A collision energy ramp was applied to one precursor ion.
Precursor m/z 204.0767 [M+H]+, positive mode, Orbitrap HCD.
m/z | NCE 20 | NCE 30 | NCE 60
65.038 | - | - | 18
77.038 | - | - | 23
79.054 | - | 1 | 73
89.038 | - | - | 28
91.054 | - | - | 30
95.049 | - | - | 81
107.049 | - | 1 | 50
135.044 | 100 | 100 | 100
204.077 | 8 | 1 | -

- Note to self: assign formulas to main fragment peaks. 135.044 C8H7O2+, 107.049 C7H7O+, 95.049 C6H7O+, 91.054 C7H7+, 89.038 C7H5+, 79.054 C6H7+, 77.038 C6H5+
- Neutral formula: C10H9N3O2
- Which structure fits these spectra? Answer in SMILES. n1(Cc2cccc(C(=O)O)c2)ccnn1
